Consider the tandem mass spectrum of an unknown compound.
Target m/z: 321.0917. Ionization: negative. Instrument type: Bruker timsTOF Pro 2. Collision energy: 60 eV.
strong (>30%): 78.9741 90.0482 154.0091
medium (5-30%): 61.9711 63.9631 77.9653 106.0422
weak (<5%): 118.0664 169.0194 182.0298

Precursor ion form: [M-H]-. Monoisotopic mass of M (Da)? 322.0987. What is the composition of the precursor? C15H17N2O4S-. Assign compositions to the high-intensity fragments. 154.0091 C7H6O2S-, 118.0664 C8H8N-, 106.0422 C7H6O-, 90.0482 C7H6-, 78.9741 HNO2S-, 77.9653 NO2S-, 63.9631 O2S-, 61.9711 NOS-. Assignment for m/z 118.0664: C8H8N-. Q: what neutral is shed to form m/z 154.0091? C8H11N2O2. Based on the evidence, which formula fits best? C15H18N2O4S. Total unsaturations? 8. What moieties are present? amide, sulfonamide, benzene ring, furan. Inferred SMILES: Cc1cc(C(=O)NCCc2ccc(S(N)(=O)=O)cc2)c(C)o1.
